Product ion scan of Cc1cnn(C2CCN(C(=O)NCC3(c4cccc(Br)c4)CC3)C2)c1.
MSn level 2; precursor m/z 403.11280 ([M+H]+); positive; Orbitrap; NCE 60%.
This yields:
- medium [5-30%]: 41.03861	53.03855	68.04937	94.06502	95.06025	96.04423	108.08064	120.06810	129.06976	150.06612	152.11806
- large [30-100%]: 70.06499	83.06023	130.07760	135.09154	178.09741
